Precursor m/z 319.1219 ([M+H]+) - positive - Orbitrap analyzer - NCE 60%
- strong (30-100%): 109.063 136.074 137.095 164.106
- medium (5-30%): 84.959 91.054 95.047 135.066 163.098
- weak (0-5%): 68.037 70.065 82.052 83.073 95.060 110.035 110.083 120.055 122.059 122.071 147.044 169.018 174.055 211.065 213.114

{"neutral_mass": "318.1150", "formula": "C15H18N4O2S", "smiles": "O=S(=O)(Cc1ccccc1)Nc1cnc(N2CCCC2)nc1"}
